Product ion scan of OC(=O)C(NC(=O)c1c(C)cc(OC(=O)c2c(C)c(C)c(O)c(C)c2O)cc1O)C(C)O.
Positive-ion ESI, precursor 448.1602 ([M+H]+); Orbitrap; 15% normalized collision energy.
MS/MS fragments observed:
strong (>30%): 179.0706 [C10H11O3+] 151.0391 [C8H7O3+]
medium (5-30%): 298.1292 329.1024 [C18H17O6+]
weak (<5%): 280.1186
